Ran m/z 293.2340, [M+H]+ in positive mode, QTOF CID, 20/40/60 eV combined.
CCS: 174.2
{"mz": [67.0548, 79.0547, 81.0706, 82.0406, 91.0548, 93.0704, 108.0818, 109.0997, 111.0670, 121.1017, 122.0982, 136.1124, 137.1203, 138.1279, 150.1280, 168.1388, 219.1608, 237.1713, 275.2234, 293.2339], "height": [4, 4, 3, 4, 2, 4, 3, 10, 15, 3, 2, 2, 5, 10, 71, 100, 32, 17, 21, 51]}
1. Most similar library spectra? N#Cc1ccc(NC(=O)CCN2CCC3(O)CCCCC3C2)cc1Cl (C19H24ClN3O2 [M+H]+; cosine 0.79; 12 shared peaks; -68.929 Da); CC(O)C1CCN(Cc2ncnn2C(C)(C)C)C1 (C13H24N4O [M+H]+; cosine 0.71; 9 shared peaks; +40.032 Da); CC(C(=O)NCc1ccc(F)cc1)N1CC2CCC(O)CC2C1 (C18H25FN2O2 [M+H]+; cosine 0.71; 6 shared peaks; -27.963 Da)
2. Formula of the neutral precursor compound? C16H28N4O
3. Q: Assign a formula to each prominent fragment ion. 275.2234 C16H27N4+; 237.1713 C12H21N4O+; 219.1608 C12H19N4+; 168.1388 C10H18NO+; 150.1280 C10H16N+
4. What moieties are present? alcohol; tertiary amine; piperidine
5. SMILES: CC(C)(C)n1ncnc1CN1CCC2(O)CCCCC2C1
